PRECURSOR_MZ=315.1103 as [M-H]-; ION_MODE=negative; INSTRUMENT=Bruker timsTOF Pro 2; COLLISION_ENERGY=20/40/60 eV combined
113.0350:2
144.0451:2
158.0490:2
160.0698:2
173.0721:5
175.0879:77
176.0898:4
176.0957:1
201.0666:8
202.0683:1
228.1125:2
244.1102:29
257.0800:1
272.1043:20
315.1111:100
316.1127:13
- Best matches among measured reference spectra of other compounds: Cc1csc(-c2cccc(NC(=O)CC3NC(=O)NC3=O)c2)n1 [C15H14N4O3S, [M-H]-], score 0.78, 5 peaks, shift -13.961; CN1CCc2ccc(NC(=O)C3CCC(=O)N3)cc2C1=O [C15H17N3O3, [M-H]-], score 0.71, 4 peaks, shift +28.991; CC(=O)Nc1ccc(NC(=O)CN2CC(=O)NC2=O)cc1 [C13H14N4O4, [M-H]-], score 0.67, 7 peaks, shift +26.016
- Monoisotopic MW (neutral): 316.1172
- Assigned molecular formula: C15H16N4O4
- formula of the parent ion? C15H15N4O4-
- Which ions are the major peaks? 272.1043 C14H14N3O3-; 244.1102 C13H14N3O2-; 201.0666 C11H9N2O2-; 175.0879 C10H11N2O-; 173.0721 C10H9N2O-
- Identify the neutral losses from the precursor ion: CHNO (isocyanic acid) to 272.1043
- SMILES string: CN1CCc2ccc(NC(=O)CN3CC(=O)NC3=O)cc2C1=O
